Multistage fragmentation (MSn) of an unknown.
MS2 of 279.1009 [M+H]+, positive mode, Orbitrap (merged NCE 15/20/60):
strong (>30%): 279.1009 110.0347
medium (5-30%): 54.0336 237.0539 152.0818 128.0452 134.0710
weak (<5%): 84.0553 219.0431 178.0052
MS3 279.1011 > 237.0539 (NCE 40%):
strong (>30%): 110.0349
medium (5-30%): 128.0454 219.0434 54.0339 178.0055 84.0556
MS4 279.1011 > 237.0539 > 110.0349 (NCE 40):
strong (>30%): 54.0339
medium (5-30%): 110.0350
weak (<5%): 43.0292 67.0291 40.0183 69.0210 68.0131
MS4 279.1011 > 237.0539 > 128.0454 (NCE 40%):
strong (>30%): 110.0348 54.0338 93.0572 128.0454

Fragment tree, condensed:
C13H16ClN4O+ -(C3H6)-> C10H10ClN4O+ -(C6H6ClN)-> C4H4N3O+
FORMULA	C13H15ClN4O
SMILES	CC(C)n1ncc(C(=O)Nc2ccc(Cl)cc2)c1N
